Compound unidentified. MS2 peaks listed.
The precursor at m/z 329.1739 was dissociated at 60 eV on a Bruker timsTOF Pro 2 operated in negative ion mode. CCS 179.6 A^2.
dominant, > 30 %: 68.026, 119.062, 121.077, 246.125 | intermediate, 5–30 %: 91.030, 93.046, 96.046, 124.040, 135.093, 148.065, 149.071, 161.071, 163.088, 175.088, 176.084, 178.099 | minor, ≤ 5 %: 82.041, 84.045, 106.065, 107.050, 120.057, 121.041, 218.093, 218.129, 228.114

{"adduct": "[M-H]-", "neutral_mass": "330.1804", "fragments": "246.125 C13H16N3O2-; 121.077 C7H9N2-; 119.062 C7H7N2-; 91.030 C5H3N2-; 68.026 C2H2N3-", "formula": "C16H22N6O2", "smiles": "O=C(c1[nH]nc2c1CCCC2)N1CCCC(O)(Cn2ccnn2)C1"}
